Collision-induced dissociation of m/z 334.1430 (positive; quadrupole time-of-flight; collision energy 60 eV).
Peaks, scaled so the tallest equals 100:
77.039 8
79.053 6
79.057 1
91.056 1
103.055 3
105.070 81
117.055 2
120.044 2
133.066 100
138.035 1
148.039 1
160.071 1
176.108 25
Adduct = [M+Na]+
Formula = C16H25NO3S
Smiles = Cc1cccc(C(=O)N(CCS(C)(=O)=O)C(C)(C)C)c1C
